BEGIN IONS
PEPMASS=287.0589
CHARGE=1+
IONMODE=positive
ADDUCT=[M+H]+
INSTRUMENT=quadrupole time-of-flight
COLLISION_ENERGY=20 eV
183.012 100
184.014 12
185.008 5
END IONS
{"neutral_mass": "286.0511", "formula": "C12H14O6S", "name": "methyl 3-(2,3-dihydro-1,4-benzodioxine-6-sulfonyl)propanoate", "smiles": "c1cc(S(=O)(=O)CCC(=O)OC)cc2c1OCCO2"}
